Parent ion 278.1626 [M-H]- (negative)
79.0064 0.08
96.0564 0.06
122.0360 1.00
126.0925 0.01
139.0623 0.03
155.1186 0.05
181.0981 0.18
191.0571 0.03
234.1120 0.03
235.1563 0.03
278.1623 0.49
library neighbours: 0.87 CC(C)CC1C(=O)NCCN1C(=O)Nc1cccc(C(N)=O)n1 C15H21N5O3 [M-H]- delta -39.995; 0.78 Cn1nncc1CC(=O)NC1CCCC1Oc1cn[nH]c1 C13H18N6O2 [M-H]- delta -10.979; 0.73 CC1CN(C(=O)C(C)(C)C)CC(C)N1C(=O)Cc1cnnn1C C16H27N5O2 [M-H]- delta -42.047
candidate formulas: C13H21N5O2 (+1.3 ppm), C10H22FN5O3 (-2.8 ppm), C12H25NO6 (+6.0 ppm); 7 CHNOPSFCl formulas within 10 ppm
formula: C13H21N5O2
fragments: 181.0981 C9H13N2O2-, 155.1186 C8H15N2O-, 122.0360 C5H4N3O-, 96.0564 C4H6N3-, 79.0064 C4HNO-
smiles: CC(C)CC1C(=O)NCCN1C(=O)Cc1cnnn1C
instrument: Bruker timsTOF Pro 2
collision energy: 20/40/60 eV combined
ccs: 170.7
